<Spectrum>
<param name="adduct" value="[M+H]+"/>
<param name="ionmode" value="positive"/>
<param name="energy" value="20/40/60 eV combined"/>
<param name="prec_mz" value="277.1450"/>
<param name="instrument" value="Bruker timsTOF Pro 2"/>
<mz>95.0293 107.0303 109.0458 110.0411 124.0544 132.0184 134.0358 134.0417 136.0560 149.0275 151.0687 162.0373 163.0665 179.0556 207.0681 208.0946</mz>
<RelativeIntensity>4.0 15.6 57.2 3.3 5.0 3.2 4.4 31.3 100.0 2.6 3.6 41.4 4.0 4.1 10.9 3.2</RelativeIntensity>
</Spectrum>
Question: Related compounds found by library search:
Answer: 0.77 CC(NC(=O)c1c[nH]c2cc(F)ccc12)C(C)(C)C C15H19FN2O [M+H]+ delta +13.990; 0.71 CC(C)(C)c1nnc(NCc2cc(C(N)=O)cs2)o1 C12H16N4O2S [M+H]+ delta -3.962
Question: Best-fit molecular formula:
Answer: C14H17FN4O
Question: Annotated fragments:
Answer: 207.0681 C9H8FN4O+; 134.0358 C6H4N3O+; 109.0458 C7H6F+
Question: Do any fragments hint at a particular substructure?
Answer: 109.0458 = fluorobenzyl
Question: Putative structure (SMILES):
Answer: c1(C(=O)NC(C)(C)CC)cn(-c2ccc(F)cc2)nn1
